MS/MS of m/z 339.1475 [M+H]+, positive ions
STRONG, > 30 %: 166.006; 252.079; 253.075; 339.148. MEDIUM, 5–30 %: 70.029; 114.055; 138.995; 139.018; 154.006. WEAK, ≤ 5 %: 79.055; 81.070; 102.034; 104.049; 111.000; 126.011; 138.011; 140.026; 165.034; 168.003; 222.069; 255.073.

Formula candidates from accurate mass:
C14H26O7S (+0.9 ppm), C17H23ClN2O3 (+1.5 ppm), C16H20F2N4S (+7.5 ppm); 54 CHNOPSFCl formulas within 10 ppm
Write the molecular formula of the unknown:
C17H23ClN2O3
Fragmentation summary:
253.075 C12H14ClN2O2+, 252.079 C13H15ClNO2+, 166.006 C8H5ClNO+, 154.006 C7H5ClNO+, 140.026 C7H7ClN+, 138.995 C7H4ClO+, 114.055 C5H8NO2+, 70.029 C3H4NO+
Neutral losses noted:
C4H9NO (morpholine) to 252.079
DBE:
7
Output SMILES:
O=C(c1ccc(NCCC2CCCO2)cc1Cl)N1CCOCC1
Which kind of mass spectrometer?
Bruker timsTOF Pro 2
Which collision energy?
stepped 20/40/60 eV
CCS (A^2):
184.8
